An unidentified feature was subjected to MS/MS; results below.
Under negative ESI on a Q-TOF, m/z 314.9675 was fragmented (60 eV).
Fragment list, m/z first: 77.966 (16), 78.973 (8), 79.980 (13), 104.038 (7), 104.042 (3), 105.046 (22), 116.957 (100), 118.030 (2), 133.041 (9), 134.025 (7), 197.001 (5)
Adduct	[M-H]-
Formula	C11H9ClN2O3S2
Smiles	NS(=O)(=O)c1ccc(NC(=O)c2sccc2Cl)cc1
